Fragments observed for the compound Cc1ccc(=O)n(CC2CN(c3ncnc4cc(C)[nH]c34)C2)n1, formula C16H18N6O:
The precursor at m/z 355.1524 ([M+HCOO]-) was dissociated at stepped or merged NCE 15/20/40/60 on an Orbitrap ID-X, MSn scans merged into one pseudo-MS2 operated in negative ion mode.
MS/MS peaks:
above 30% of base peak: m/z 159.0673 / 309.1467
5-30%: m/z 109.0406 / 130.0411 / 131.0489 / 132.0567 / 147.0674 / 157.0519 / 199.0987
below 5%: m/z 41.0031 / 44.9977 / 105.0458
